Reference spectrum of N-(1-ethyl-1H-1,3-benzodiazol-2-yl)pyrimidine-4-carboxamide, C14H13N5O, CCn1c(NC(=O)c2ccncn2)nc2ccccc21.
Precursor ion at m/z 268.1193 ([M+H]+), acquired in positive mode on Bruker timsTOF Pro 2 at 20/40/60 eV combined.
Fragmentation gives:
81.045 : 16
90.034 : 4
92.050 : 5
105.045 : 10
117.045 : 5
132.056 : 21
160.051 : 83
188.082 : 100
268.120 : 78
